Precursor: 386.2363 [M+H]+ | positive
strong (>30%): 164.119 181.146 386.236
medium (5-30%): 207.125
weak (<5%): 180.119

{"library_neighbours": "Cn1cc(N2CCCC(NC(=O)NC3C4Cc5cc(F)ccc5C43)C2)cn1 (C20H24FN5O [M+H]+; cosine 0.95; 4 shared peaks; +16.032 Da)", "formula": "C21H28FN5O", "fragments": "207.125 C10H15N4O+", "smiles": "Cn1cc(N2CCCC(NC(=O)NC3(Cc4cccc(F)c4)CCC3)C2)cn1", "instrument": "Bruker timsTOF Pro 2", "collision_energy": "20 eV", "ccs": "190.4"}
